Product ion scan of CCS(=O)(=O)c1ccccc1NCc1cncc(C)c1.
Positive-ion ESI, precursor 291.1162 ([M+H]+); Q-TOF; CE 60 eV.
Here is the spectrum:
mz_values <- c(77.039, 79.055, 92.050, 94.066, 106.066, 107.073, 182.086, 197.107)
intensity_values <- c(100, 41, 24, 16, 67, 51, 16, 20)
assignment <- c("C6H5+", "C6H7+", "C6H6N+", "C6H8N+", "C7H8N+", "C7H9N+", NA, "C13H13N2+")
CCS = 165.1
